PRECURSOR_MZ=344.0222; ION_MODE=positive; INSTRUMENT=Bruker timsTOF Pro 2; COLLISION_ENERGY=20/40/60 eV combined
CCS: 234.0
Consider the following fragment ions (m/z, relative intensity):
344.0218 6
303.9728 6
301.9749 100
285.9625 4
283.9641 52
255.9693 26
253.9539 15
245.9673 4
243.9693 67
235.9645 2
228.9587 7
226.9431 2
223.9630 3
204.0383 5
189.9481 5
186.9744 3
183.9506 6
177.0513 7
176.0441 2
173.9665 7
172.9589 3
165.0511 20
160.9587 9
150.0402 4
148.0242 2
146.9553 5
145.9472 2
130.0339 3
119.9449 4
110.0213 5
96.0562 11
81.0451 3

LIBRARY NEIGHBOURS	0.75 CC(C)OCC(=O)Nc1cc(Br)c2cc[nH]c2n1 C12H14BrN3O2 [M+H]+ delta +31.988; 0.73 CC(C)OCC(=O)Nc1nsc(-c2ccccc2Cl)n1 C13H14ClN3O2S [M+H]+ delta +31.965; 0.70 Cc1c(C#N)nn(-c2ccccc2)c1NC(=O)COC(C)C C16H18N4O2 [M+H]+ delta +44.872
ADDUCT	[M+H]+
FORMULA	C10H13BrF3N3O2
PRECURSOR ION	C10H14BrF3N3O2+
FRAGMENTS	301.9749 C7H8BrF3N3O2+; 283.9641 C7H6BrF3N3O+; 255.9693 C6H6BrF3N3+; 253.9539 C6H4BrF3N3+; 243.9693 C5H6BrF3N3+; 228.9587 C5H5BrF3N2+; 183.9506 C5H3BrN3+; 173.9665 C4H5BrN3+
NEUTRAL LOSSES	C3H6 (propene) to 301.9749
GROUPS	amide; pyrazole; trifluoromethyl; aryl bromide
SMILES	CC(C)OCC(=O)Nc1nn(CC(F)(F)F)cc1Br
